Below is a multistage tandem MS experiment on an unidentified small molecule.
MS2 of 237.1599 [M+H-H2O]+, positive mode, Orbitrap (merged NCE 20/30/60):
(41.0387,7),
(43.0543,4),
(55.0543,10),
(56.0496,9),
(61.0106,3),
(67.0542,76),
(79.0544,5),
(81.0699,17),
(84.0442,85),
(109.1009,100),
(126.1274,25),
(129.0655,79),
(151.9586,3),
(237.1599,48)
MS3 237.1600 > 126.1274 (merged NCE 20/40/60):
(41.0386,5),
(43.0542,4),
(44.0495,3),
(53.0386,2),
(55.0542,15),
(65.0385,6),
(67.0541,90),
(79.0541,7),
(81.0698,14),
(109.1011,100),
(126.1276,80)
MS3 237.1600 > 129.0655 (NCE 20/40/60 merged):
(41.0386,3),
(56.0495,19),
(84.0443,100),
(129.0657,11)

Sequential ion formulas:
C13H21N2O2+ -(C5H5NO2)-> C8H16N+
C13H21N2O2+ -(C8H12)-> C5H9N2O2+
Give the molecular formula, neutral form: C13H22N2O3. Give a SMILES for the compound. CC1CCCC(O)(CNC(=O)C2CCC(=O)N2)C1.
